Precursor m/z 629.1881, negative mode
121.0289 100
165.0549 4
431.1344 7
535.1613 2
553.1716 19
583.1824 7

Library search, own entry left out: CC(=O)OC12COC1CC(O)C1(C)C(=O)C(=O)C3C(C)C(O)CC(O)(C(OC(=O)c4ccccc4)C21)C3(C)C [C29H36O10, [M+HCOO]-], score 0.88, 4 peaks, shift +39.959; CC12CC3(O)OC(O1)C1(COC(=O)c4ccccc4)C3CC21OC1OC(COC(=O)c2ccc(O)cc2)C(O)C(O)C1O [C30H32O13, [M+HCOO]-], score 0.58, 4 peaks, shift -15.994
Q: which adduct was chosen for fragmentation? [M+HCOO]-
From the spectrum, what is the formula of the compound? C30H32O12
Fragment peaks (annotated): 583.1824 C30H31O12-; 553.1716 C29H29O11-; 121.0289 C7H5O2-
What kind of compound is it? Terpene glycosides
Anyone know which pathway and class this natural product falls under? Terpenoids > Monoterpenoids > Pinane monoterpenoids
Proposed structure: CC12CC3(O)OC(O1)C1(COC(=O)c4ccccc4)C3CC21OC1OC(COC(=O)c2ccccc2)C(O)C(O)C1O
Which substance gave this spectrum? Benzoylpaeoniflorin
Reported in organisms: Paeonia lactiflora, Paeonia emodi and others
Instrument: Orbitrap ID-X
Which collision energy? NCE 15%
